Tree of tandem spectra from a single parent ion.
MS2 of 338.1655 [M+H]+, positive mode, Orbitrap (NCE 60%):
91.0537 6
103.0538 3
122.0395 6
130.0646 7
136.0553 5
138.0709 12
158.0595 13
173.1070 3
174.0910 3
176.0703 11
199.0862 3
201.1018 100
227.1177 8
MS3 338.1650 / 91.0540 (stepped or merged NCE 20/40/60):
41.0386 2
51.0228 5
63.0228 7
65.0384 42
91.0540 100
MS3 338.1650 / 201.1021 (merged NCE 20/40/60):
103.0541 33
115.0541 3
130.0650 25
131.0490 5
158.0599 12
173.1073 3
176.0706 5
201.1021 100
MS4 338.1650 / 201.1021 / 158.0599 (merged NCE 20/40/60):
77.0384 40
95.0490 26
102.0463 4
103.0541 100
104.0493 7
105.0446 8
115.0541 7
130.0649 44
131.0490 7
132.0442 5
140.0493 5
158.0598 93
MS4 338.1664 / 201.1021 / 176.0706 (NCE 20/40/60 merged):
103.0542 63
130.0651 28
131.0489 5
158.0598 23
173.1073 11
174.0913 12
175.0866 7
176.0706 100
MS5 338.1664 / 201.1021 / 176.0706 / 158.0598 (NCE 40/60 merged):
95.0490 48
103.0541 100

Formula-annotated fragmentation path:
C20H21FN3O+, minus C8H8FN gives C12H13N2O+, minus C2H5N gives C10H8NO+
Formula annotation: C20H20FN3O. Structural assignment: Cc1cc(N2CCN(c3ccc(F)cc3)CC2)nc2cc(O)ccc12.
